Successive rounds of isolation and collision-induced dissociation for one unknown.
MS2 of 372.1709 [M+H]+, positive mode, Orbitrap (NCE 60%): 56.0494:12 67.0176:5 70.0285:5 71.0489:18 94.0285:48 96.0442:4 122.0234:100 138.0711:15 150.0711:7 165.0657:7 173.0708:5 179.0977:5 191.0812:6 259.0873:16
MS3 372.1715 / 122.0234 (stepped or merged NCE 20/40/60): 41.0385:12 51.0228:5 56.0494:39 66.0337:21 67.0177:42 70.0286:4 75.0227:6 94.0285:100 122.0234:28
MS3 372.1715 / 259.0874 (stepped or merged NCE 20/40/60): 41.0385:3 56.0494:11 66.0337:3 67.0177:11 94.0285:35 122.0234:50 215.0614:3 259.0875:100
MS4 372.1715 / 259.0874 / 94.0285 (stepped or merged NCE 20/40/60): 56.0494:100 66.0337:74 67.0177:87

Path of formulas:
C20H23FN3O3+, minus C14H19FN2O gives C6H4NO2+
formula	C20H22FN3O3
smiles	C(=O)(c1ccnc(OC2CCOC2)c1)N1CCN(c2ccc(F)cc2)CC1
